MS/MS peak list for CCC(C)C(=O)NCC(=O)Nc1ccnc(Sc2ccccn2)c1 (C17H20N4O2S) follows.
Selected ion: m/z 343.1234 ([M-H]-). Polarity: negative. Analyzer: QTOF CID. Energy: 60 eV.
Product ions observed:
(124.010) 100.0 = C5H4N2S-
(150.998) 13.9 = C6H3N2OS-
(168.056) 5.3
(170.073) 2.9 = C10H8N3-
(202.046) 6.8 = C10H8N3S-
Ion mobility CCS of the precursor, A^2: 192.9
